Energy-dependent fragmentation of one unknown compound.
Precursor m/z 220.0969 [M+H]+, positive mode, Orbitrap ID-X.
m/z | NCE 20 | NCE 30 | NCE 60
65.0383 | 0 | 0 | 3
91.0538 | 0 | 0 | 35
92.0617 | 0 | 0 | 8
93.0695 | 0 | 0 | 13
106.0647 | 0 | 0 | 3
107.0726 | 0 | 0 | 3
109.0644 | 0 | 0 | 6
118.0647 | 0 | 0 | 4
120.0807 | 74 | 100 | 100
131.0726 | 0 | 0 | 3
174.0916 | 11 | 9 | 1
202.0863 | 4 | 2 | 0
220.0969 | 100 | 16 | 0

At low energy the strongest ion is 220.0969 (C12H14NO3+), but at high energy 120.0807 (C8H10N+) outgrows it.
1. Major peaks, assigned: 174.0916 C11H12NO+; 120.0807 C8H10N+; 93.0695 C7H9+; 91.0538 C7H7+
2. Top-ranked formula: C12H13NO3
3. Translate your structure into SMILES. Cc1cccc(N2CC(C(=O)O)CC2=O)c1
